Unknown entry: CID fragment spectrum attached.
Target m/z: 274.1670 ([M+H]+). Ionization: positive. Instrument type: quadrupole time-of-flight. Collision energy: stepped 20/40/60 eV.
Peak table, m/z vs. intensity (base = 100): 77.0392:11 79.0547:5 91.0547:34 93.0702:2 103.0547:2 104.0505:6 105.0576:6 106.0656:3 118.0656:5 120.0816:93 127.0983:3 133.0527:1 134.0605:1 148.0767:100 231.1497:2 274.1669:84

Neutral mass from [M+H]+: 274.1670 - 1.0073 = 273.1597 Da.
Filtering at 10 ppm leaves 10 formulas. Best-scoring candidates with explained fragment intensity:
C11H20FN5O2 -1.4 ppm, 61%
C6H21ClFN9 +1.7 ppm, 84%
C14H19N5O +2.8 ppm, 98%
Result: C14H19N5O explains the most MS/MS signal at +2.8 ppm, RDBE 8.
The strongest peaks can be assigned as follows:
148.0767 C9H10NO+, loss of C5H10N4
120.0816 C8H10N+, loss of C6H10N4O
118.0656 C8H8N+, loss of C6H12N4O
105.0576 C7H7N+, loss of C7H13N4O
104.0505 C7H6N+, loss of C7H14N4O
91.0547 C7H7+, loss of C7H13N5O
77.0392 C6H5+, loss of C8H15N5O; phenyl
Candidate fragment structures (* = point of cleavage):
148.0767 *CC(=O)N(C)c1ccccc1
105.0576 *N(C)c1ccccc1
104.0505 *N(C)c1ccccc1
77.0392 *c1ccccc1
The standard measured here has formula C14H19N5O and structure CN(C(=O)Cn1nnnc1C(C)(C)C)c1ccccc1.
